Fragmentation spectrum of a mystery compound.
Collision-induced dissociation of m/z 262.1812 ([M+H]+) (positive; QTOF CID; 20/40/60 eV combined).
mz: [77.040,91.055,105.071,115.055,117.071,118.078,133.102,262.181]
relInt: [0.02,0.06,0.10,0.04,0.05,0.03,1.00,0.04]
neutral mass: 261.1729
fragments: 133.102 C10H13+; 117.071 C9H9+; 115.055 C9H7+; 105.071 C8H9+; 91.055 C7H7+
diagnostic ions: 91.055 = benzyl/tropylium; 77.040 = phenyl
formula: C16H23NO2
smiles: Cc1cc(C)c(CN2CCCC(C(=O)O)C2)c(C)c1
